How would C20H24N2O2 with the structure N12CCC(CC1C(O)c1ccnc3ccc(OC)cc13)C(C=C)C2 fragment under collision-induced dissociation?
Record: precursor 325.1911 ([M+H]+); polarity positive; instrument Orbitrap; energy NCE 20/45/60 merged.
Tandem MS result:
large: m/z 325.191
medium: m/z 79.054, 81.070, 160.075, 172.076, 184.076, 186.091, 307.181
small: m/z 53.038, 55.054, 67.054, 82.065, 173.083, 198.091, 253.133
